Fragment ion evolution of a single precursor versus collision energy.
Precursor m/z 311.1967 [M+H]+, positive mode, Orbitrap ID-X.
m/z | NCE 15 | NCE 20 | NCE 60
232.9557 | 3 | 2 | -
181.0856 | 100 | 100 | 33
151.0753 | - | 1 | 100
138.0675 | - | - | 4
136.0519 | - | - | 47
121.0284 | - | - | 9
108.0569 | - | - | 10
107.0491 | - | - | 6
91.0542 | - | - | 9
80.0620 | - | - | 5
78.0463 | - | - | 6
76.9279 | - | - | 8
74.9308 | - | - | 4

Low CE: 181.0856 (C10H13O3+) most intense. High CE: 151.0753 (C9H11O2+) most intense.
FRAGMENTS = 181.0856 C10H13O3+; 151.0753 C9H11O2+; 136.0519 C8H8O2+
FORMULA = C16H26N2O4
SMILES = COc1cc(OC)c(OC)cc1CNCCN1CCOCC1
